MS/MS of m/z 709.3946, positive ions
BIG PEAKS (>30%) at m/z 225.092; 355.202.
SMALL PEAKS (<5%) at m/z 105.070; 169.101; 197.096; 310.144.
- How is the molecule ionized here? [2M+H]+
- Neutral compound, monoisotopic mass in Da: 354.1943
- Formula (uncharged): C21H26N2O3
- Key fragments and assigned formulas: 355.202 C21H27N2O3+, 225.092 C15H13O2+
- Rings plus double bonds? 10
- SMILES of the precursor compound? Cc1cccc(COc2cccc(C(=O)N3CC(O)C(N(C)C)C3)c2)c1
- Instrument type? Bruker timsTOF Pro 2
- Energy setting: stepped 20/40/60 eV
- CCS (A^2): 256.9
